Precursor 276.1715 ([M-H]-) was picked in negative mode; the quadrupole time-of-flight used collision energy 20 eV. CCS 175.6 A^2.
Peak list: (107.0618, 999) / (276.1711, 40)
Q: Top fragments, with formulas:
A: 107.0618 C6H7N2-
Q: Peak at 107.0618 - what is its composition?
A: C6H7N2-
Q: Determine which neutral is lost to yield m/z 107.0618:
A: C9H15NO2
Q: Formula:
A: C15H23N3O2
Q: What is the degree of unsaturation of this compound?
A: 6
Q: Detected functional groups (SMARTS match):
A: urea, pyridine
Q: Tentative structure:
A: C(NC(=O)Nc1ccc(C)nc1)C1CCOC1C(C)C
